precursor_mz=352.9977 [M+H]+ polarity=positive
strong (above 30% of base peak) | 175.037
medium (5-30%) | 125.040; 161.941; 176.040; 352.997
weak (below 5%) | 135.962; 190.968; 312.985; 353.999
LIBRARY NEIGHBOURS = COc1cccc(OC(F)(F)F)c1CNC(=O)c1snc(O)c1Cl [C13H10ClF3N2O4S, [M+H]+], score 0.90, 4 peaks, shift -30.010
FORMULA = C12H8ClF3N2O3S
GROUPS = amide, benzene ring, aryl fluoride, aryl chloride
SMILES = O=C(NCc1ccc(OC(F)F)c(F)c1)c1snc(O)c1Cl
INSTRUMENT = Bruker timsTOF Pro 2
COLLISION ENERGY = 20 eV
CCS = 250.9
